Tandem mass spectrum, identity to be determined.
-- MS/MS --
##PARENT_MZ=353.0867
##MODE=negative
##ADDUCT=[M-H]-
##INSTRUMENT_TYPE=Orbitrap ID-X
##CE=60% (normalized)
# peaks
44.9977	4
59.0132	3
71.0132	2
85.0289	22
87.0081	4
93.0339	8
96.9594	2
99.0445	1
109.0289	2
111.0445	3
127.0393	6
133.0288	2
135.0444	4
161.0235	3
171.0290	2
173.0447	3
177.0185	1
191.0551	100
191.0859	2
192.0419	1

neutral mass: 354.0951
precursor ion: C16H17O9-
neutral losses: C9H6O3 (a caffeoyl unit) to 191.0551
formula: C16H18O9
rdbe: 8
np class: Shikimates and Phenylpropanoids / Phenylpropanoids (C6-C3) / Cinnamic acids and derivatives
groups: carboxylic acid, ester, phenol, alcohol, benzene ring
smiles: O=C(C=Cc1ccc(O)c(O)c1)OC1(C(=O)O)CC(O)C(O)C(O)C1
name: 1-Caffeoylquinic acid
reported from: Morus alba, Cynara cardunculus, Xanthium strumarium
